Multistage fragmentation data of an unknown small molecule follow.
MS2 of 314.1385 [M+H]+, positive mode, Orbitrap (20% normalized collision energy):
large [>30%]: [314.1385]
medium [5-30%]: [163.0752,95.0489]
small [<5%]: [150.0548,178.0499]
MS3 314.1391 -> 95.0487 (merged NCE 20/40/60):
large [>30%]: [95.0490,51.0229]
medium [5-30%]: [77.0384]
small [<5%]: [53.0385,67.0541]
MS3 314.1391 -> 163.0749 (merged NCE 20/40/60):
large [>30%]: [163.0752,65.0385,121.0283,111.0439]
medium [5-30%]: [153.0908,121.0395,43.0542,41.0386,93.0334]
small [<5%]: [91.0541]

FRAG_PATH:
C18H20NO4+ -(C12H13NO3)-> C6H7O+
C18H20NO4+ -(C8H9NO2)-> C10H11O2+
Predicted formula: C18H19NO4. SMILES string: c12cc(NC(=O)c3cccc(OCCC)c3)ccc1OCCO2.
